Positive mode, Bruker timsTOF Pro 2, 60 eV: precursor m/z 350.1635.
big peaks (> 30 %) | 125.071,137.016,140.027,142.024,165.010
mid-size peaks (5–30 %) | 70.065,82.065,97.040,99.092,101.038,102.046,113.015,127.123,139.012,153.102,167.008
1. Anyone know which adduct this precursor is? [M+H]+
2. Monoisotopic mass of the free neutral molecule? 349.1557
3. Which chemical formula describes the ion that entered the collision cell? C18H25ClN3O2+
4. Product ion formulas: 165.010 C9H6ClO+; 140.027 C7H7ClN+; 137.016 C8H6Cl+; 125.071 C6H9N2O+; 102.046 C8H6+
5. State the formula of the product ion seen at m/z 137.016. C8H6Cl+
6. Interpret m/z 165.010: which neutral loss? C9H19N3O
7. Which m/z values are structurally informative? 70.065 = pyrrolinium (proline/pyrrolidine immonium)
8. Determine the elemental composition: C18H24ClN3O2
9. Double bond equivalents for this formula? 8
10. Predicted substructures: amide; tertiary amine; benzene ring; pyrrolidine; aryl chloride
11. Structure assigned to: N-{3-[3-(azetidin-1-yl)pyrrolidin-1-yl]-1-(4-chlorophenyl)-3-oxopropyl}acetamide
12. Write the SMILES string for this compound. CC(=O)NC(CC(=O)N1CCC(N2CCC2)C1)c1ccc(Cl)cc1
